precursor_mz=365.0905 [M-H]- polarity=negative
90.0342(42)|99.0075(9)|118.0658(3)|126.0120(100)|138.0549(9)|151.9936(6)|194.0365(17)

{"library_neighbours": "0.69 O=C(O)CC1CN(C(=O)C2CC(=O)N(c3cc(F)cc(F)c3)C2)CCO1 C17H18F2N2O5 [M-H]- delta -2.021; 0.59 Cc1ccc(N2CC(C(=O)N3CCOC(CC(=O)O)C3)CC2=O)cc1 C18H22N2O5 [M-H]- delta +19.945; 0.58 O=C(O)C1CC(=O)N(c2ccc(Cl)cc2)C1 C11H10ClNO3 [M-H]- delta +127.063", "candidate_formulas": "C17H19ClN2O5 (-1.3 ppm), C14H20ClFN2O6 (-4.4 ppm), C14H26Cl2F2O2S (-5.7 ppm), C11H21ClF2N2O7 (-7.5 ppm); 139 CHNOPSFCl formulas within 10 ppm", "formula": "C17H19ClN2O5", "groups": "carboxylic acid, amide, lactam, benzene ring, morpholine, aryl chloride", "smiles": "N1(c2ccccc2Cl)CC(C(=O)N2CCOC(CC(=O)O)C2)CC1=O", "instrument": "Bruker timsTOF Pro 2", "collision_energy": "60 eV", "ccs": "185.0"}
